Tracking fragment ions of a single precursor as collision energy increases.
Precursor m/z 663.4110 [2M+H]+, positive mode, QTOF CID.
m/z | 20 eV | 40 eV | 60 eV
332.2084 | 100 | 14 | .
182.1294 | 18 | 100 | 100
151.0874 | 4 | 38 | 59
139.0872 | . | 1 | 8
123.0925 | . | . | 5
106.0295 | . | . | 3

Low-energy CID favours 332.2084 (C17H26N5O2+), whereas high-energy CID favours 182.1294 (C9H16N3O+).
- Fragment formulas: 332.2084 C17H26N5O2+; 182.1294 C9H16N3O+; 151.0874 C8H11N2O+
- So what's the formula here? C17H25N5O2
- Assigned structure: Cc1n[nH]c(C)c1C1COCCN1Cc1ccc(C(=O)N(C)C)[nH]1
